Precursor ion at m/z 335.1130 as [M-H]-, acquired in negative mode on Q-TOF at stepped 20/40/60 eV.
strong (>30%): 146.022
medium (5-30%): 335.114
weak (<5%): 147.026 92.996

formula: C16H15F3N4O
fragments: 146.022 C6H3F3N-
smiles: O=C(NC1CCN(c2ccccn2)C1)c1cccnc1C(F)(F)F
